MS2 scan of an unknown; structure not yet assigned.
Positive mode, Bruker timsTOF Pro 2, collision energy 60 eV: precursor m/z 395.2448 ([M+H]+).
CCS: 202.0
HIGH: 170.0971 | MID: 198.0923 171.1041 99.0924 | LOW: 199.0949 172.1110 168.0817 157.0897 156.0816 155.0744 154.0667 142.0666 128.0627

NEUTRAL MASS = 394.2369
PRECURSOR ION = C23H31N4O2+
FRAGMENTS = 198.0923 C13H12NO+, 170.0971 C12H12N+, 157.0897 C11H11N+, 155.0744 C11H9N+, 154.0667 C11H8N+, 142.0666 C10H8N+, 99.0924 C5H11N2+
FORMULA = C23H30N4O2
RDBE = 11
GROUPS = amide; tertiary amine; benzene ring; pyridine; piperazine; pyrrolidine
SMILES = Cc1nc2ccccc2c(C)c1CC(=O)N1CCN(CC(=O)N2CCCC2)CC1
NAME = 2-{4-[2-(2,4-dimethylquinolin-3-yl)acetyl]piperazin-1-yl}-1-(pyrrolidin-1-yl)ethan-1-one
